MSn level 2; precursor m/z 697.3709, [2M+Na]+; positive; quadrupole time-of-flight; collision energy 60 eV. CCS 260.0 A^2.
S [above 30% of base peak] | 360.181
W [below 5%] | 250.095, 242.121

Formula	C19H23N5O
Groups	amide; benzene ring; piperidine; imidazole; pyrazole
Smiles	Cc1cc(C)n(CC2CCCCN2C(=O)c2ccc3[nH]cnc3c2)n1
